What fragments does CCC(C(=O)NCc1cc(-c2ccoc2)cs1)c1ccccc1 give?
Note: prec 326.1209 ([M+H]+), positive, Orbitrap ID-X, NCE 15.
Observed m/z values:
m/z & rel. int. \\
119.0853 & 38 \\
148.1119 & 72 \\
163.0212 & 100 \\
176.1072 & 5 \\
326.1219 & 3 \\
